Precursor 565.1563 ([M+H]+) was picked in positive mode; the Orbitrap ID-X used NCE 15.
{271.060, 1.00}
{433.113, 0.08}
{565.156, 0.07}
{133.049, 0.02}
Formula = C26H28O14
Fragments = 433.113 C21H21O10+, 271.060 C15H11O5+
Class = Phenylpropanoids and polyketides > Flavonoids > Flavonoid glycosides
Groups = phenol, alcohol, glycoside, benzene ring
Smiles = O=c1cc(-c2ccc(O)cc2)oc2cc(OC3OC(CO)C(O)C(O)C3OC3OCC(O)(CO)C3O)cc(O)c12
Name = apiin
Reported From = Petroselinum crispum, Linum salsoloides, Limonium axillare, Lens culinaris, among others
